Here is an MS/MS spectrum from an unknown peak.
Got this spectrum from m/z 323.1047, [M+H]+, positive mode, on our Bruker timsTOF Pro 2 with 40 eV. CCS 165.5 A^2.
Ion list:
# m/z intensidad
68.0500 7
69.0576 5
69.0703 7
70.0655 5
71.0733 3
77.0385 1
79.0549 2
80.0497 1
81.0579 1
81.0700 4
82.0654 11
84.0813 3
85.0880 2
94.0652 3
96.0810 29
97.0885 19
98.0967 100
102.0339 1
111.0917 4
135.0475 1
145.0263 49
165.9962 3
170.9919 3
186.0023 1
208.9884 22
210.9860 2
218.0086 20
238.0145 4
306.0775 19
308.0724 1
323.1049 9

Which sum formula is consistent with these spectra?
C13H17F3N2O2S
Output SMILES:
O=S(=O)(NCCC1CCNC1)c1ccccc1C(F)(F)F
